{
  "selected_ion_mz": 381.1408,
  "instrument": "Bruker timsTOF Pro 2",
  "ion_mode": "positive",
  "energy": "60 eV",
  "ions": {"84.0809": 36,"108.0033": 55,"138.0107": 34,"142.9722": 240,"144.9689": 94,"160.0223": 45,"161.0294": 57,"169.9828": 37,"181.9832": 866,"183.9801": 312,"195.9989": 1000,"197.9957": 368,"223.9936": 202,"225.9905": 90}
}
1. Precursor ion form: [M+H]+
2. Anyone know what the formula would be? C19H25ClN2O2S
3. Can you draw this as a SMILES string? CC(C)COC1CCN(C(=O)CCc2nc3cc(Cl)ccc3s2)CC1
